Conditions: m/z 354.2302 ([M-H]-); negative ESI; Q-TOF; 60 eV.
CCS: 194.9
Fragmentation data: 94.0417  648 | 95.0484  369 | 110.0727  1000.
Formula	C20H29N5O
Groups	amide; tertiary amine; benzene ring; piperidine
Smiles	CC(C)c1nncn1CCNC(=O)C1CCCCN1Cc1ccccc1
